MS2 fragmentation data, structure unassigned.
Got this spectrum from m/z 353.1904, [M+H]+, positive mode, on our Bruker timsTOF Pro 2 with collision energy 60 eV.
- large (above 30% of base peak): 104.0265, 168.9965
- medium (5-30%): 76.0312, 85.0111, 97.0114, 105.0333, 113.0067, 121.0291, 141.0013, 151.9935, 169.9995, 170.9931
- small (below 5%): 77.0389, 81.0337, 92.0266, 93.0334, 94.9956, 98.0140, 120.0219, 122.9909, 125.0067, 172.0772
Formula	C18H28N2O3S
Smiles	CCS(=O)(=O)c1ccccc1C(=O)N1CCN(CCC(C)C)CC1
